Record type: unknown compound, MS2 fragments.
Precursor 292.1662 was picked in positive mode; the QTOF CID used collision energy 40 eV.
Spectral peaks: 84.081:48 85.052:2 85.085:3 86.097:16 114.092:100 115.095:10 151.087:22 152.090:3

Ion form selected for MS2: [M+H]+. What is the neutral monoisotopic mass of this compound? 291.1583. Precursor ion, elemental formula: C15H22N3O3+. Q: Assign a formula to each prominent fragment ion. 151.087 C8H11N2O+, 114.092 C6H12NO+, 86.097 C5H12N+, 84.081 C5H10N+. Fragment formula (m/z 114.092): C6H12NO+. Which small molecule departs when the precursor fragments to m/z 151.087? C7H11NO2. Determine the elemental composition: C15H21N3O3. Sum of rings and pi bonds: 7. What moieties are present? amide, tertiary amine, pyridine, morpholine. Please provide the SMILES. CCN1CCOC(C(=O)N2CCOc3nc(C)ccc32)C1. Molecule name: 4-ethyl-2-{6-methyl-1H,2H,3H-pyrido[2,3-b][1,4]oxazine-1-carbonyl}morpholine.
